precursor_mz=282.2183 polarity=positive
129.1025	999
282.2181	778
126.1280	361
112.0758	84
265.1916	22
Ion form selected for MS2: [M+H]+. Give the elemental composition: C15H27N3O2. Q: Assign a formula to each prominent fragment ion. 129.1025 C6H13N2O+, 126.1280 C8H16N+, 112.0758 C6H10NO+. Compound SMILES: NC(=O)C1CCN(C(=O)C(N)CC2CCCCC2)CC1. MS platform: Bruker timsTOF Pro 2. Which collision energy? 20 eV. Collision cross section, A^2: 170.8.
